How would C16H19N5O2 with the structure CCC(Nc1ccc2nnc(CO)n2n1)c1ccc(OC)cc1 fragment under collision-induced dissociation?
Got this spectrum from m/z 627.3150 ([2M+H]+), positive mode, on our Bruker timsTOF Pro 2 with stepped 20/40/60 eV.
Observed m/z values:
- above 30% of base peak: 314.162
- 5-30%: 166.074 148.063 149.097 121.065
CCS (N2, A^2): 270.1
